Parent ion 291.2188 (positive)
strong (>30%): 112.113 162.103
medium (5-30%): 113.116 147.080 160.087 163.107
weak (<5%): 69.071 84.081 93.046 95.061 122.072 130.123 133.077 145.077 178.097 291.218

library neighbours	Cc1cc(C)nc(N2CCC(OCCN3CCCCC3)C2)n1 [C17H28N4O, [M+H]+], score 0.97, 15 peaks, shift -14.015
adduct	[M+H]+
neutral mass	290.2107
formula	C16H26N4O
smiles	Cc1ccnc(N2CCC(OCCN3CCCCC3)C2)n1
name	4-methyl-2-{3-[2-(piperidin-1-yl)ethoxy]pyrrolidin-1-yl}pyrimidine
instrument	Bruker timsTOF Pro 2
collision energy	40 eV
